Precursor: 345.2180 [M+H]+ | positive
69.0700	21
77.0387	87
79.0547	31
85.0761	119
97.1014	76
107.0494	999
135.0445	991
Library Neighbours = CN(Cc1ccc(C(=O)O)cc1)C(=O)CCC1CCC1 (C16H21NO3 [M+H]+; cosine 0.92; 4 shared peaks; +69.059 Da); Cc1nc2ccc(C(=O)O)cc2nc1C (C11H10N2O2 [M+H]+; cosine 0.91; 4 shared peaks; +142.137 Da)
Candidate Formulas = C11H30FN6O3P (+1.8 ppm), C20H28N2O3 (+2.1 ppm), C15H29ClN6O (+4.6 ppm), C25H28O (-9.6 ppm); 27 CHNOPSFCl formulas within 10 ppm
Formula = C20H28N2O3
Precursor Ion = C20H29N2O3+
Diagnostic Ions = 77.0387 = phenyl
Name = 4-{[4-(2-cyclohexylacetyl)piperazin-1-yl]methyl}benzoic acid
Smiles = O=C(O)c1ccc(CN2CCN(C(=O)CC3CCCCC3)CC2)cc1
Instrument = Bruker timsTOF Pro 2
Collision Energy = 60 eV
Ccs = 198.3
